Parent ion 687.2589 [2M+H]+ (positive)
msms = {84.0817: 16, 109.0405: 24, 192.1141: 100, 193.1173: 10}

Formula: C14H16F3N5O2
Fragments: 84.0817 C5H10N+
Diagnostic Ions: 84.0817 = tetrahydropyridinium (piperidine type)
Smiles: Cc1cc(C(=O)N2CCCCC2c2nnc(CC(F)(F)F)o2)[nH]n1
Instrument: Bruker timsTOF Pro 2
Collision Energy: 60 eV
Ccs: 253.3
